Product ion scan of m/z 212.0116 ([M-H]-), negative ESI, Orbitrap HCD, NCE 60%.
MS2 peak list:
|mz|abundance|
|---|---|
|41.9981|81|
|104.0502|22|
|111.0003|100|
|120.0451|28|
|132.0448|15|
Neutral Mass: 213.0193
Candidate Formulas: C7H10ClF2NS (-0.8 ppm), C8H8NO4P (-1.0 ppm), C7H4FN3O4 (+1.4 ppm), C9H8ClNO3 (-1.9 ppm), C5H6F3N3OS (+2.4 ppm); 6 CHNOPSFCl formulas within 5 ppm
Formula: C9H8ClNO3
Precursor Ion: C9H7ClNO3-
Fragments: 120.0451 C7H6NO-, 111.0003 C6H4Cl-, 41.9981 CNO-
Diagnostic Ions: 41.9981 = cyanate
Smiles: O=C(O)CNC(=O)c1ccc(Cl)cc1
